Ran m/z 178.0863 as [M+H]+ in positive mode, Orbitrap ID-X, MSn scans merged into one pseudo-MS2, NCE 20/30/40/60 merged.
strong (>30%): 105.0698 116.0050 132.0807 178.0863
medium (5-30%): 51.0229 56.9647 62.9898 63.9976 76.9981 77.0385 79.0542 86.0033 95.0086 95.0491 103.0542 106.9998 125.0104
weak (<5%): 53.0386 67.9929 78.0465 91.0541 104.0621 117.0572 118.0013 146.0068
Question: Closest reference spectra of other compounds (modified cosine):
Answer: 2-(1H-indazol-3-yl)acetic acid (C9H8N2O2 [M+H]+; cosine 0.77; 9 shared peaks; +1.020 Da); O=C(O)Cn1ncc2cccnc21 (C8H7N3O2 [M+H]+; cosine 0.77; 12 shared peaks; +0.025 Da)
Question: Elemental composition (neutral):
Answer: C10H11NO2
Question: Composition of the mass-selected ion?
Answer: C10H12NO2+
Question: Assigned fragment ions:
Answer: 132.0807 C9H10N+, 105.0698 C8H9+, 103.0542 C8H7+, 79.0542 C6H7+, 77.0385 C6H5+
Question: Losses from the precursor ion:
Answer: CH2O2 (formic acid (or H2O + CO)) to 132.0807, C2H5NO2 (glycine) to 103.0542
Question: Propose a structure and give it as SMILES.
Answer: O=C(O)CN1Cc2ccccc2C1
